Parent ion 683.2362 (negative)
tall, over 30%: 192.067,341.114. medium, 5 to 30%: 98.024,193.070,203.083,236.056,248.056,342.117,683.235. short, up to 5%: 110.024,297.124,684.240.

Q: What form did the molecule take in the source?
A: [2M-H]-
Q: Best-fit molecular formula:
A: C18H18N2O5
Q: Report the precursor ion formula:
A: C36H35N4O10-
Q: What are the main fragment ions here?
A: 341.114 C18H17N2O5-; 248.056 C12H10NO5-; 236.056 C11H10NO5-; 203.083 C11H11N2O2-; 192.067 C10H10NO3-; 110.024 C5H4NO2-; 98.024 C4H4NO2-
Q: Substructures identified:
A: carboxylic acid; amide; lactam; benzene ring; furan
Q: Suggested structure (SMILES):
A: Cc1cc(CNC(=O)C2CC(=O)N(c3ccccc3)C2)oc1C(=O)O
Q: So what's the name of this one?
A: 3-methyl-5-{[(5-oxo-1-phenylpyrrolidin-3-yl)formamido]methyl}furan-2-carboxylic acid
Q: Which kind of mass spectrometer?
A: Bruker timsTOF Pro 2
Q: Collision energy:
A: stepped 20/40/60 eV
Q: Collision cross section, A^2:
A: 259.7
